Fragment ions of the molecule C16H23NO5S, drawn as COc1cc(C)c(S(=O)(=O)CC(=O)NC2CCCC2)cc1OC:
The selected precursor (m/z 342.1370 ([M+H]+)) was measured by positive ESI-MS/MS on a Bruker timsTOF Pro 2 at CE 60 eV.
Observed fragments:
strong (>30%): 91.055 107.050 109.066 137.061
medium (5-30%): 77.039 79.055 81.070 94.042 116.063 121.029 131.086 136.053 150.068 151.075 152.084 165.091
